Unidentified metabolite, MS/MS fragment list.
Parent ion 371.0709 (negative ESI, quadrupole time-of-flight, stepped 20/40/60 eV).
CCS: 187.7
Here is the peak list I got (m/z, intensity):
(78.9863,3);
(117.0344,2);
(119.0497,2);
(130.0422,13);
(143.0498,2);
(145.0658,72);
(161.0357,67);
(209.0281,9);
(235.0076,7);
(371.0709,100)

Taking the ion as [M-H]-, the neutral mass is 371.0709 + 1.0073 = 372.0782 Da.
Mass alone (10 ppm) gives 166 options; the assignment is C18H16N2O5S, error +0.5 ppm, RDBE 12.
Main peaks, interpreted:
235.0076 C11H7O4S-, loss of C7H8N2O
209.0281 C10H9O3S-, loss of C8H6N2O2
161.0357 C8H5N2O2-, loss of C10H10O3S
130.0422 C9H6O-, loss of C9H9N2O4S
In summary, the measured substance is CS(=O)(=O)Cc1c(C(=O)Nc2cccc(C(N)=O)c2)oc2ccccc12, of composition C18H16N2O5S.
